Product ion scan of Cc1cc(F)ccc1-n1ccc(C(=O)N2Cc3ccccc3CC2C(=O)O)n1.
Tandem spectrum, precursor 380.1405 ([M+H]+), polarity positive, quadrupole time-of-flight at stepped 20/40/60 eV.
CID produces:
130.0659 3
132.0817 13
135.0487 3
146.0410 3 C9H5FN+
148.0568 8
160.0440 20 C9H5FN2+
175.0674 2 C10H8FN2+
203.0625 100 C11H8FN2O+
334.1364 26 C20H17FN3O+
380.1419 14 C21H19FN3O3+
CCS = 190.0
